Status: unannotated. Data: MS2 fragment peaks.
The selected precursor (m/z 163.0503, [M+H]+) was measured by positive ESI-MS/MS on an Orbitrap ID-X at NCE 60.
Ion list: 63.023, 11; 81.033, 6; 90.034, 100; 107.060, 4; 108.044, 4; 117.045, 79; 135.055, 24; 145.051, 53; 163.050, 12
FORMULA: C8H6N2O2
SMILES: C(=O)(O)c1cccc2[nH]cnc12
